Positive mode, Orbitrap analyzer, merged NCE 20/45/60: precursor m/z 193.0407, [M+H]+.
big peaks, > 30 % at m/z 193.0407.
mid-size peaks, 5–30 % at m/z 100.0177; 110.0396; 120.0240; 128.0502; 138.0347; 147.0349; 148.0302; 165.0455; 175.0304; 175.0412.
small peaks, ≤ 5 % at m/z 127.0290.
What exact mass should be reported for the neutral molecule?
192.0335
What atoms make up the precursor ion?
C9H6FN2O2+
From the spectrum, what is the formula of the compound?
C9H5FN2O2
Index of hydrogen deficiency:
8
Compound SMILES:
O=C(O)c1cc(F)cc2nccnc12
